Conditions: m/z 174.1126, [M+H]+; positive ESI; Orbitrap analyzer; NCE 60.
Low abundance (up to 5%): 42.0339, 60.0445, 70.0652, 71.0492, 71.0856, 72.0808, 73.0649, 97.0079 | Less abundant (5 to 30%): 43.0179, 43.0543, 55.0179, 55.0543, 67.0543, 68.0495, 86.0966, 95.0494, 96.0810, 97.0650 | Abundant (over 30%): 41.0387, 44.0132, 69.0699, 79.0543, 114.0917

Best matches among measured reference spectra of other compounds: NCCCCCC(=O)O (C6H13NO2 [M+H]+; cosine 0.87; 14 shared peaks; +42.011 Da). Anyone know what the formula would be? C8H15NO3. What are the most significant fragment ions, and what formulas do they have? 114.0917 C6H12NO+; 79.0543 C6H7+; 69.0699 C5H9+; 44.0132 CH2NO+; 41.0387 C3H5+. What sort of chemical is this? Lipids and lipid-like molecules > Fatty Acyls > Fatty acids and conjugates. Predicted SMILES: CC(=O)NCCCCCC(=O)O. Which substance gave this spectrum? 6-Acetamidohexanoic acid.
